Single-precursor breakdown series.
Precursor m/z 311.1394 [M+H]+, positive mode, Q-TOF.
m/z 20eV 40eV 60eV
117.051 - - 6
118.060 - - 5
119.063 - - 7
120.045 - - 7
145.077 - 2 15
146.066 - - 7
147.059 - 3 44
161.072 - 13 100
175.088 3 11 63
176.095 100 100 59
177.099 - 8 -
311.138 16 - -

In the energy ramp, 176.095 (C10H12N2O+) starts as the base peak and 161.072 (C9H9N2O+) ends as it.
Main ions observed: 176.095 C10H12N2O+; 175.088 C10H11N2O+; 161.072 C9H9N2O+; 145.077 C9H9N2+. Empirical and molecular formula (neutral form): C18H18N2O3. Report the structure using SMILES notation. C1CN2CCOc3cccc(c32)N1Cc1cccc(C(=O)O)c1. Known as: 3-({4-oxa-1,10-diazatricyclo[7.3.1.0,5,13]trideca-5,7,9(13)-trien-10-yl}methyl)benzoic acid.
